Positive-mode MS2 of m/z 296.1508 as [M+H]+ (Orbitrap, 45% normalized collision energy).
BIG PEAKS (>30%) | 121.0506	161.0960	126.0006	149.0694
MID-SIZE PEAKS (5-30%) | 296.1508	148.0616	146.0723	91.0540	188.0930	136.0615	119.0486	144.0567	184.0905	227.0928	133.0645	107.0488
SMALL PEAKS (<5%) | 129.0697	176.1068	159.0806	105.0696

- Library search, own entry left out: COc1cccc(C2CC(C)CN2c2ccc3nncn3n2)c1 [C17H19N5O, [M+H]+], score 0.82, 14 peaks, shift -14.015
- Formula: C16H17N5O
- Identify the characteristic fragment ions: 91.0540 = benzyl/tropylium
- Structure, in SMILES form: COc1ccc(C2CCCN2c2ccc3nncn3n2)cc1
